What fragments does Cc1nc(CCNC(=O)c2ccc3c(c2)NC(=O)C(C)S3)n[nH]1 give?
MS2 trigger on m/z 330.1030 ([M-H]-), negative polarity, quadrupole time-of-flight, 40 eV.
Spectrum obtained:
- +++ (30-100%): 96.057 178.034 233.040
- ++ (5-30%): 108.056 122.007 134.007 150.036 151.062 199.051 201.066 205.045 221.039 227.093 330.107
- + (0-5%): 177.011 179.028
